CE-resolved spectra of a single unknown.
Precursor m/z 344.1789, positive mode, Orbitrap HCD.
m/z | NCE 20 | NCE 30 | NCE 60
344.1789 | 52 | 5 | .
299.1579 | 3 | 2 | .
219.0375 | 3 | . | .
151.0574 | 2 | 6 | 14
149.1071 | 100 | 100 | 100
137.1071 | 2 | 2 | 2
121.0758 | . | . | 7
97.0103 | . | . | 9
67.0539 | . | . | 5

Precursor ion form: [M+H]+. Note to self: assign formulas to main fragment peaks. 151.0574 C9H11S+; 149.1071 C9H13N2+. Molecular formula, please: C19H25N3OS. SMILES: Cn1nc(CNC(=O)C2(c3cccs3)CCCC2)c2c1CCCC2.
